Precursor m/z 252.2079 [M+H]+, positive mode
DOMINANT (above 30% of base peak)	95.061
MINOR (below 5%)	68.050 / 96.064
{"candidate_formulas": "C11H26FN3O2 (-1.1 ppm), C14H25N3O (+3.4 ppm), C7H22FN9 (+9.6 ppm)", "formula": "C14H25N3O", "fragments": "95.061 C5H7N2+", "name": "{[(2S,3R)-2-tert-butyloxolan-3-yl]methyl}[(3-methyl-1H-pyrazol-4-yl)methyl]amine", "smiles": "Cc1n[nH]cc1CNCC1CCOC1C(C)(C)C", "instrument": "Bruker timsTOF Pro 2", "collision_energy": "60 eV", "ccs": "162.5"}
